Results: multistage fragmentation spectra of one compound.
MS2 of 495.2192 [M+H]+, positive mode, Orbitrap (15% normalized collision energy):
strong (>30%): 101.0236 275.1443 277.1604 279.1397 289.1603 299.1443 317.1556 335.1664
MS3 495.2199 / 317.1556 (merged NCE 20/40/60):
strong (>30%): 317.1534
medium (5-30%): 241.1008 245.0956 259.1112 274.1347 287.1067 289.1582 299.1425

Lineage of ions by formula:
C26H33F2O7+, minus C10H10O3 gives C16H23F2O4+
Candidate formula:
C26H32F2O7
What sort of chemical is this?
Lipids and lipid-like molecules > Steroids and steroid derivatives > Pregnane steroids
Q: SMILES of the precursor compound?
C12(C)CC(O)C3(F)C(CC(F)C4=CC(=O)C=CC43C)C1CC(C)C2(OC(C)=O)C(=O)COC(C)=O
Give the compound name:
Diflorasone diacetate
